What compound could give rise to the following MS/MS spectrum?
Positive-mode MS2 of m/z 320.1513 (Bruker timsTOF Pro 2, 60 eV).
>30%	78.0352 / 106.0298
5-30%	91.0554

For [M+H]+ the neutral molecule weighs 320.1513 - 1.0073 = 319.1440.
Accurate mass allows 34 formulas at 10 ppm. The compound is C18H17N5O (+2.2 ppm, 13 rings plus double bonds).
Annotated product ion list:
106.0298 C6H4NO+, loss of C12H14N4
91.0554 C7H7+, loss of C11H11N5O; benzyl/tropylium
78.0352 C5H4N+, loss of C13H14N4O
This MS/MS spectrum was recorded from O=C(c1cccnc1)N1CCn2c(Cc3ccccc3)nnc2C1, which has the formula C18H17N5O.
